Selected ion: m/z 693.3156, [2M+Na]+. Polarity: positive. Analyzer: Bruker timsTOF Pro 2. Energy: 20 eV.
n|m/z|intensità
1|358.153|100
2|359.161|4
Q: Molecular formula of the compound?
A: C20H21N3O2
Q: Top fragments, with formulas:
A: 358.153 C20H21N3NaO2+
